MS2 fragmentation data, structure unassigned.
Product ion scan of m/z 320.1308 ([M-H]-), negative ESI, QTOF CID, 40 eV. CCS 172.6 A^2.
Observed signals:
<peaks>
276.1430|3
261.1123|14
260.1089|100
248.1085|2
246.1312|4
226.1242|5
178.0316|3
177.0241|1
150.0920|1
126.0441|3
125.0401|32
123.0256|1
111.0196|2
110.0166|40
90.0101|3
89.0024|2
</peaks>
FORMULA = C17H20FNO4
SMILES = COc1cc(C(=O)N2C(C(=O)O)CC3CCCCC32)ccc1F
